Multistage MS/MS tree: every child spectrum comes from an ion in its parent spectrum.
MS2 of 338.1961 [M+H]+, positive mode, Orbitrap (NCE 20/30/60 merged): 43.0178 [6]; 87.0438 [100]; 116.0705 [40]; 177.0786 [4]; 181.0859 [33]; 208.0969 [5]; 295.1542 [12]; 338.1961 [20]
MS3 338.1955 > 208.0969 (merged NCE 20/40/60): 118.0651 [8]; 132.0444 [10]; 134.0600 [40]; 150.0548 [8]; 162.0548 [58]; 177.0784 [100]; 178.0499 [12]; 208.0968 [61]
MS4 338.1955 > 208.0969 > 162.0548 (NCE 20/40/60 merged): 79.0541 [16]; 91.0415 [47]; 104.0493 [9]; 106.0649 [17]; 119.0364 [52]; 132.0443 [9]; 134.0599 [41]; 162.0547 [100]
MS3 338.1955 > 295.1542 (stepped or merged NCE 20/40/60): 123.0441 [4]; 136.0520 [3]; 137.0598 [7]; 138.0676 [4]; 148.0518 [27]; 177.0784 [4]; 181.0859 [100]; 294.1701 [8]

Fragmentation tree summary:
C18H28NO5+ -(C7H14O2)-> C11H14NO3+ -(C2H6O)-> C9H8NO2+
C18H28NO5+ -(C2H5N)-> C16H23O5+
{"formula": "C18H27NO5", "smiles": "COc1c(OC)cc(C2NCCC3(OCCO3)C2(C)C)cc1OC"}
